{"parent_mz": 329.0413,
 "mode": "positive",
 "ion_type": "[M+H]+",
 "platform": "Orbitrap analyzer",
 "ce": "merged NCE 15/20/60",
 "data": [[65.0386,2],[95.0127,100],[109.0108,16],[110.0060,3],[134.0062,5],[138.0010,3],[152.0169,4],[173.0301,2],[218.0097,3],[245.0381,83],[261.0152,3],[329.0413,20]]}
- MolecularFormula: C16H12N2O2S2
- Annotation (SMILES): c1ccc(C(=O)N2N=C(c3cccs3)CC2c2cccs2)o1
